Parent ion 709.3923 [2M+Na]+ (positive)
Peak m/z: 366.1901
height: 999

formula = C18H25N5O2
precursor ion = C36H50N10NaO4+
instrument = Bruker timsTOF Pro 2
collision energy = 20 eV
ccs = 255.1
